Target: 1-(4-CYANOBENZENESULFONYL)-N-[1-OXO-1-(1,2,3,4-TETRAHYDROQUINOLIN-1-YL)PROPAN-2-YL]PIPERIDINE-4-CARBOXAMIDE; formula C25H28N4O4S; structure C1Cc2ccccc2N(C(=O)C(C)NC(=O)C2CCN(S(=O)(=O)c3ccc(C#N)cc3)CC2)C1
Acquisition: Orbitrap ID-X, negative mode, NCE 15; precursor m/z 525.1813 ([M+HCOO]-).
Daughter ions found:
44.9979 117
282.1250 88
346.0867 999
479.1758 931
